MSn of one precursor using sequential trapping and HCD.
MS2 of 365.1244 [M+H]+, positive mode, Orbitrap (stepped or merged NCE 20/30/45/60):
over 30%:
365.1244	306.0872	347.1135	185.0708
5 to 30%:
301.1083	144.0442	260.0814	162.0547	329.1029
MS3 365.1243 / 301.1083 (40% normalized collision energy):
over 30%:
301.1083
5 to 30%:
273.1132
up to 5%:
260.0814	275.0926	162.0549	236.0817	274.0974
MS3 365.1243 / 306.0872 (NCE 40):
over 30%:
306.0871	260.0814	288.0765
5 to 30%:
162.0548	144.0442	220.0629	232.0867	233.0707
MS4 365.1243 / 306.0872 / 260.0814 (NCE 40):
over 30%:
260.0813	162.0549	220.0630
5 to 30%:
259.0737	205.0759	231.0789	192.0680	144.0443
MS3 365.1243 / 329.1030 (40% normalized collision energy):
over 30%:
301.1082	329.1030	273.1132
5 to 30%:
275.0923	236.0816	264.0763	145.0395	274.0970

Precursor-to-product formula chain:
C19H17N4O4+, minus CH4O3 gives C18H13N4O+
C19H17N4O4+, minus H4O2 gives C19H13N4O2+
- what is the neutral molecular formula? C19H16N4O4
- Canonical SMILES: c1ccc(Nc2nc(C)cc(Nc3ccccc3C(=O)O)n2)cc1C(=O)O
